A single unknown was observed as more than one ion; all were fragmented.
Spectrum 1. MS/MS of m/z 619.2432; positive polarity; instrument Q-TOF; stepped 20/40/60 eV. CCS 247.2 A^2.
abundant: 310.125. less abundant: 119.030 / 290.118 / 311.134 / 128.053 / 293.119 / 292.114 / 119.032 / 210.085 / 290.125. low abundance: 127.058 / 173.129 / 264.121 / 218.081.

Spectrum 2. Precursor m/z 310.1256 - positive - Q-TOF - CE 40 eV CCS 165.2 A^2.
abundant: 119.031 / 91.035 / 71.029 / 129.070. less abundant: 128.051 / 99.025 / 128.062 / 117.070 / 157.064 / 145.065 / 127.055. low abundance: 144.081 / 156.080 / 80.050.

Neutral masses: 309.1180 from 619.2432 as [2M+H]+; 309.1183 from 310.1256 as [M+H]+.
Based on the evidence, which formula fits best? C16H17F2NO3. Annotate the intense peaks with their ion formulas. from the [M+H]+ precursor, 129.070 C10H9+; 128.051 C6H7FNO+; 119.031 C5H5F2O+; 91.035 C4H5F2+; 71.029 C4H4F+. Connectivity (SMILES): O=C(N1CC(C(=O)O)C(c2ccccc2)C1)C1(C(F)F)CC1.
